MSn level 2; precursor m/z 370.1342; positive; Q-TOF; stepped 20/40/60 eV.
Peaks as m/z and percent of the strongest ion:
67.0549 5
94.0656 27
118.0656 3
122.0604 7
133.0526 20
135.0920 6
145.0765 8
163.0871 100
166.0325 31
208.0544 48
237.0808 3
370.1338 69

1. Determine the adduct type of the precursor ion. [M+H]+
2. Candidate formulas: C9H19F4N5O6 (-0.6 ppm), C18H19N5O2S (+2.6 ppm), C10H15F4N9O2 (-4.2 ppm); 94 CHNOPSFCl formulas within 10 ppm
3. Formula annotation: C18H19N5O2S
4. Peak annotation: 208.0544 C9H10N3OS+, 163.0871 C9H11N2O+, 145.0765 C9H9N2+
5. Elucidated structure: n1c(-c2ccc(OC)cc2)nsc1NC(=O)c1cnc(C)nc1C(C)C
